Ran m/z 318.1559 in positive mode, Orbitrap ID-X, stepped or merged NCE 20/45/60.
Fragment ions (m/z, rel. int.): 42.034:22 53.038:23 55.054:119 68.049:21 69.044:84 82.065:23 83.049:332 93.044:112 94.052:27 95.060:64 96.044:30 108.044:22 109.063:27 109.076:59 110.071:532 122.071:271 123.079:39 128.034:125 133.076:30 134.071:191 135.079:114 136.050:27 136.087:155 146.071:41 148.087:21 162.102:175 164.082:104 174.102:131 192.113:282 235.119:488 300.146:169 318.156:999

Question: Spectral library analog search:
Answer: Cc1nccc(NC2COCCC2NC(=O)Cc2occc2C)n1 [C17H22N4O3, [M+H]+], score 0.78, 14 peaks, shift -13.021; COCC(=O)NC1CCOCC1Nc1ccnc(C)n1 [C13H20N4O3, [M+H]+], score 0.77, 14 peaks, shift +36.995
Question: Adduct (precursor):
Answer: [M+H]+
Question: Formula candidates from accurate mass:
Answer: C11H24FNO8 (+0.1 ppm), C15H19N5O3 (-0.5 ppm), C15H27NO2S2 (+1.0 ppm), C9H20N9O2P (+2.7 ppm), C8H25ClN7O2P (-3.0 ppm); 16 CHNOPSFCl formulas within 5 ppm
Question: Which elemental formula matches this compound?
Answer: C15H19N5O3
Question: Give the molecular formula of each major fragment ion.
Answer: 235.119 C11H15N4O2+; 192.113 C10H14N3O+; 122.071 C6H8N3+; 110.071 C5H8N3+; 83.049 C5H7O+
Question: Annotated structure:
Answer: Cc1nccc(NC2COCCC2NC(=O)c2cc(C)on2)n1
Question: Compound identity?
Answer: 5-methyl-N-[(3S,4S)-3-[(2-methylpyrimidin-4-yl)amino]oxan-4-yl]-1,2-oxazole-3-carboxamide
